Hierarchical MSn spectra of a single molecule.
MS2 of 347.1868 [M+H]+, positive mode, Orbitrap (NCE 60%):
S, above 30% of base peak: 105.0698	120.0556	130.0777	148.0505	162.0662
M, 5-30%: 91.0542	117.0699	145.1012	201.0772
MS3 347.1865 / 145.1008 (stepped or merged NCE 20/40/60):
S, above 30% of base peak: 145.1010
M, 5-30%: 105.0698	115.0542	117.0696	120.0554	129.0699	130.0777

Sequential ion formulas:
C21H23N4O+, minus C10H10N4O gives C11H13+
{"formula": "C21H22N4O", "smiles": "Cc1ccccc1C1CC(N(C(=O)c2cnc3nccn3c2)C2CC2)C1"}
